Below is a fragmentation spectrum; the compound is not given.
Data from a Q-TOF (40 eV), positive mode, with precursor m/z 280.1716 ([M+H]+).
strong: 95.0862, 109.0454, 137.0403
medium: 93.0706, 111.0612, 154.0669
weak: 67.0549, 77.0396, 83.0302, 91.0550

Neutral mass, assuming [M+H]+: 280.1716 - 1.0073 = 279.1643 Da.
Mass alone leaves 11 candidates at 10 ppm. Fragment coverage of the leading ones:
C13H23F2NO3 -1.0 ppm, 63%
C16H22FNO2 +3.1 ppm, 100%
C16H25NOS -4.9 ppm, 60%
C19H21NO +7.2 ppm, 60%
C9H19F2N7O +8.6 ppm, 57%
best_formula=C16H22FNO2 ppm_error=+3.1 rdbe=6
Main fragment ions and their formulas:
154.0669 C8H9FNO+, loss of C8H14O
137.0403 C8H6FO+, loss of C8H17NO
111.0612 C7H8F+, loss of C9H15NO2
109.0454 C7H6F+, loss of C9H17NO2; fluorobenzyl
95.0862 C7H11+, loss of C9H12FNO2
Pieces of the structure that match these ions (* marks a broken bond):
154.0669 *NC(=O)c1cc(F)ccc1C
137.0403 *C(=O)c1cc(F)ccc1C
111.0612 *c1cc(F)ccc1C
109.0454 *c1cc(F)ccc1C
Identified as COCC1CCC(NC(=O)c2cc(F)ccc2C)CC1 (molecular formula C16H22FNO2).
